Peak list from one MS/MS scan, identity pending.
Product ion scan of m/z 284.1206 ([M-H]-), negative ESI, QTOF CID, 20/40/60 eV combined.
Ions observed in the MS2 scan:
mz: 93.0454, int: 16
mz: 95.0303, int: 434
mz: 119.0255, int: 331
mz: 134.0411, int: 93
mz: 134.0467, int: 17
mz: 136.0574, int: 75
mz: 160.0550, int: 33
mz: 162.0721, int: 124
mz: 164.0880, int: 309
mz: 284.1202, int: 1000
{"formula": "C16H16FN3O", "smiles": "O=C(Nc1cccnc1)N1CCCC1c1ccc(F)cc1"}
